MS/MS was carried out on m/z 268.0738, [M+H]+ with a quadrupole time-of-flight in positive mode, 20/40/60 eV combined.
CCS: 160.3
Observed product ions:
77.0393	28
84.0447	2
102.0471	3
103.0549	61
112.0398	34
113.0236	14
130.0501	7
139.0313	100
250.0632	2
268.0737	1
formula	C13H14ClNO3
smiles	c1cccc(Cl)c1C(C)NC(=O)C1CC1C(=O)O
